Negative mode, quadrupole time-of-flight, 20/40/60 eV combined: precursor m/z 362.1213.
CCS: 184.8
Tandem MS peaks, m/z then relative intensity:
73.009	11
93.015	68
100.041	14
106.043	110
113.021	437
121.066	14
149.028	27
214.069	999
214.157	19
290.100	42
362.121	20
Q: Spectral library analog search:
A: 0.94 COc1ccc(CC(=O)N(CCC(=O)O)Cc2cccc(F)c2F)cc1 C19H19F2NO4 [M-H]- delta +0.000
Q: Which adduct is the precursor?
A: [M-H]-
Q: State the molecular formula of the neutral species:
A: C19H19F2NO4
Q: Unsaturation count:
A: 10
Q: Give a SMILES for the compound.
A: COc1ccccc1CC(=O)N(CCC(=O)O)Cc1cccc(F)c1F
